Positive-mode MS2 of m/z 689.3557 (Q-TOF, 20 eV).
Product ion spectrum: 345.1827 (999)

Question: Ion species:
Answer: [2M+H]+
Question: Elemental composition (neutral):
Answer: C19H24N2O4
Question: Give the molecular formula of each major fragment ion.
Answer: 345.1827 C19H25N2O4+
